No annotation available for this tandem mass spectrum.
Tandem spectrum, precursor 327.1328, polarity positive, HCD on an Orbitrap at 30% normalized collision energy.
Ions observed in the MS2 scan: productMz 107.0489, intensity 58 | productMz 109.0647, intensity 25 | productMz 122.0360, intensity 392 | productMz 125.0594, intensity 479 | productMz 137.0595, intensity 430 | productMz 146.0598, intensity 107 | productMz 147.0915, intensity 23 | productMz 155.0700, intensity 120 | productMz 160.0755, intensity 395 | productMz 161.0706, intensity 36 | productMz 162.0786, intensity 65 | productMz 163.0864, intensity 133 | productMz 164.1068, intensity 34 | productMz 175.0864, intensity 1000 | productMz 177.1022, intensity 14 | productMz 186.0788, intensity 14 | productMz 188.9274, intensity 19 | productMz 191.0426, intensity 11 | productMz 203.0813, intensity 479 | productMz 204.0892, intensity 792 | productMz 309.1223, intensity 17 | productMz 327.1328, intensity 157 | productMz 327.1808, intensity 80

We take [M+H]+, so the intact neutral weighs 327.1328 - 1.0073 = 326.1255 Da.
formula_candidates=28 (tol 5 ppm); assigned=C18H18N2O4; error=-3.5 ppm; rdbe=11
Which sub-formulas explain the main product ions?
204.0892 C11H12N2O2+, loss of C7H7O2
203.0813 C11H11N2O2+, loss of C7H8O2
175.0864 C10H11N2O+, loss of C8H8O3
137.0595 C8H9O2+, loss of C10H10N2O2
125.0594 C7H9O2+, loss of C11H10N2O2
Which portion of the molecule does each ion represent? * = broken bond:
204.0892 *CC(=O)Nc1ccc2c(c1)CC(=O)N2C
203.0813 *CC(=O)Nc1ccc2c(c1)CC(=O)N2C
137.0595 *COc1ccccc1OC
125.0594 *Oc1ccccc1OC
Record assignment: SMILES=c1(OCC(=O)Nc2ccc3c(c2)CC(=O)N3C)ccccc1OC; formula=C18H18N2O4
